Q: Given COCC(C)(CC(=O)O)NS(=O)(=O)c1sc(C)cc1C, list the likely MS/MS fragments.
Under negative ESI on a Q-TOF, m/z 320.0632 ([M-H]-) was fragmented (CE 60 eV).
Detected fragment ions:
70.996,2|77.966,100|78.973,4|79.981,6|111.027,16|190.000,17
